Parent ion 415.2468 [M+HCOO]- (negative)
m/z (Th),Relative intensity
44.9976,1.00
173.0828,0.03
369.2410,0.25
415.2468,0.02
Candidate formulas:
C22H33F3O (+0.7 ppm), C20H30N6O (+1.3 ppm), C15H30F4N6 (+4.8 ppm); 14 CHNOPSFCl formulas within 5 ppm
What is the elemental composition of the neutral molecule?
C20H30N6O
Molecular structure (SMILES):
CN(C)C(CNC(=O)NCc1ccc(-n2ccnc2)nc1)C1CCCCC1
Instrument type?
Orbitrap ID-X
Collision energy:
20% (normalized)
